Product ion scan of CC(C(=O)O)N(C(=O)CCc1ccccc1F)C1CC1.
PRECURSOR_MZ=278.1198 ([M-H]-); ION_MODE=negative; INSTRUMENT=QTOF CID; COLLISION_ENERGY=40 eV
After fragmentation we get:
128.0722 100 C6H10NO2-
95.0309 33 C6H4F-
73.0300 21 C3H5O2-
143.0485 9
121.0465 7 C8H6F-
157.0669 6
149.0454 3
116.0515 3
93.0341 3 C6H5O-
144.0572 2
146.0605 2 C9H8NO-
Collision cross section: 165.0
